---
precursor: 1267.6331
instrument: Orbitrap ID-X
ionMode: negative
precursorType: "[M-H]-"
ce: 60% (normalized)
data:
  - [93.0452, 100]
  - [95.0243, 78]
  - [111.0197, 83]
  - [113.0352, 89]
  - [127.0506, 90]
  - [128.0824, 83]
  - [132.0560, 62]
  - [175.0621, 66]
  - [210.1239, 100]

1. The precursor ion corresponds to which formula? C59H83N18O14-
2. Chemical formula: C59H84N18O14
3. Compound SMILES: CC(C)CC(NC(=O)C(COC(C)(C)C)NC(=O)C(Cc1ccc(O)cc1)NC(=O)C(CO)NC(=O)C(Cc1c[nH]c2ccccc12)NC(=O)C(Cc1cnc[nH]1)NC(=O)C1CCC(=O)N1)C(=O)NC(CCCN=C(N)N)C(=O)N1CCCC1C(=O)NNC(N)=O
4. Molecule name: goserelin
